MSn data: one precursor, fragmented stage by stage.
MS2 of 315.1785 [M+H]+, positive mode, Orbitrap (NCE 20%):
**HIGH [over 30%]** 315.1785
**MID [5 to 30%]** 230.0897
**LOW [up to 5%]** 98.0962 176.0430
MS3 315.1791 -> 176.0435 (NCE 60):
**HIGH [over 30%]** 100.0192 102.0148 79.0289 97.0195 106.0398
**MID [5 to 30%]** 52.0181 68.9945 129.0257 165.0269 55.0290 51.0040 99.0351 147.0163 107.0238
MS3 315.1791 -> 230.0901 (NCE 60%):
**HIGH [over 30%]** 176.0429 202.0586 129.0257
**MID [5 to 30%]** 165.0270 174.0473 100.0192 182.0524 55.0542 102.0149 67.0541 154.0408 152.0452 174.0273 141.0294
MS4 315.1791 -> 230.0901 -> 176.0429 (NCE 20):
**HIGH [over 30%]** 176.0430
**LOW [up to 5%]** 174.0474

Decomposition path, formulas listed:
C15H22F3N4+ -(C9H17N)-> C6H5F3N3+
C15H22F3N4+ -(C5H11N)-> C10H11F3N3+ -(C4H6)-> C6H5F3N3+
Q: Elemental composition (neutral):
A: C15H21F3N4
Q: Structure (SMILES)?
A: C1CN(c2nccc(C(F)(F)F)n2)CCC1N1CCCCC1
